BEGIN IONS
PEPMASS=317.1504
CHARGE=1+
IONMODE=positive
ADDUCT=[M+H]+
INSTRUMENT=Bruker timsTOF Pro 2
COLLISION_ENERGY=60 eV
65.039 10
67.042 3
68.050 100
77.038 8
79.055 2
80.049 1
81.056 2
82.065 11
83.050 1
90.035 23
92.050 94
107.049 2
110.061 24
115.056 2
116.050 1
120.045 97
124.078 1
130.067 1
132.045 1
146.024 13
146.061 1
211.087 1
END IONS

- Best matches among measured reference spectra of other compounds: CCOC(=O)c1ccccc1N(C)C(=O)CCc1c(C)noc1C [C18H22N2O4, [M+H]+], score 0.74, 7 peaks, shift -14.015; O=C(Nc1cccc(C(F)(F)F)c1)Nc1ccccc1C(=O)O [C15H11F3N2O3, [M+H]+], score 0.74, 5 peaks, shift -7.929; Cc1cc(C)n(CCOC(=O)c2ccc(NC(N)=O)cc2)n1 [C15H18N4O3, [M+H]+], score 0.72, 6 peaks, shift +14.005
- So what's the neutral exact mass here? 316.1423
- What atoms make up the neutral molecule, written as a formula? C17H20N2O4
- Determine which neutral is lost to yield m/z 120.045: C10H15NO3
- Indicative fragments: 77.038 = phenyl
- Annotated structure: CCOC(=O)c1ccccc1NC(=O)CCc1c(C)noc1C
